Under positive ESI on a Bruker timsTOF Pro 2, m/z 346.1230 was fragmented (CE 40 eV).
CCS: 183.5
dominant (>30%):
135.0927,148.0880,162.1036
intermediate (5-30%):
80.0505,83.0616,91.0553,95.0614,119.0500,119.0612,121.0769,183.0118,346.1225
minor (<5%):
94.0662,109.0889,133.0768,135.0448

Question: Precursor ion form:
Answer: [M+H]+
Question: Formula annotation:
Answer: C17H19N3O3S
Question: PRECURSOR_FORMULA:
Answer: C17H20N3O3S+
Question: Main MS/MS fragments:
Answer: 183.0118 C8H7O3S+, 162.1036 C9H12N3+, 148.0880 C8H10N3+, 135.0927 C8H11N2+, 121.0769 C7H9N2+
Question: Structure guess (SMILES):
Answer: Cn1nccc1C1=CCN(S(=O)(=O)c2cccc3c2OCC3)CC1
